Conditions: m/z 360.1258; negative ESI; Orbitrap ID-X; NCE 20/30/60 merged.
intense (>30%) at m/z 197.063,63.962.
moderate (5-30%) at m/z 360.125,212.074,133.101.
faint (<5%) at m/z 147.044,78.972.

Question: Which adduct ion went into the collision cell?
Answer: [M-H]-
Question: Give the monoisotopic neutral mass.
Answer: 361.1348
Question: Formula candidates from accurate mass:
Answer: C12H26ClFN3O4P (-0.8 ppm), C14H24ClN5O2S (-2.3 ppm), C14H30Cl2NO3P (-2.7 ppm), C12H18ClF2N9 (-3.0 ppm), C19H23NO4S (-4.7 ppm); 40 CHNOPSFCl formulas within 5 ppm
Question: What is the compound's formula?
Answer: C19H23NO4S
Question: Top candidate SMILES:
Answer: Cc1cc(C)c(C)c(S(=O)(=O)NC(Cc2ccccc2)C(=O)O)c1C
Question: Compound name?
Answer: ((2,3,5,6-tetramethylphenyl)sulfonyl)phenylalanine
